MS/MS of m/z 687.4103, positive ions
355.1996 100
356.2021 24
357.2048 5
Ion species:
[2M+Na]+
Monoisotopic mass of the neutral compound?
332.2100
Composition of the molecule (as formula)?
C19H28N2O3
MS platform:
Bruker timsTOF Pro 2
CE:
60 eV
Collision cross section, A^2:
275.7
